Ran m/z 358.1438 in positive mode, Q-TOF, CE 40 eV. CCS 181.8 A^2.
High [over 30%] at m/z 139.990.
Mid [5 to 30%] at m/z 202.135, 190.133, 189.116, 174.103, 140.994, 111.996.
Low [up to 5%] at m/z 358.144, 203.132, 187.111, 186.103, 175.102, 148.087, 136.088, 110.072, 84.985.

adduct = [M+H]+
candidate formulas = C10H22Cl2FN9 (+1.7 ppm), C18H20ClN5O (+2.5 ppm), C10H21ClF5N5O (+2.9 ppm), C17H21F2NO5 (-6.3 ppm), C18H25F2NS2 (-8.7 ppm); 69 CHNOPSFCl formulas within 10 ppm
formula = C18H20ClN5O
fragments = 190.133 C11H16N3+; 139.990 C6H3ClNO+; 111.996 C5H3ClN+
groups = amide; pyridine; pyrrolidine; aryl chloride
smiles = O=C(c1ccncc1Cl)N1CC(c2nc(C3CC3)n[nH]2)C(C2CC2)C1
name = 3-chloro-4-[(3R,4R)-3-cyclopropyl-4-(3-cyclopropyl-1H-1,2,4-triazol-5-yl)pyrrolidine-1-carbonyl]pyridine
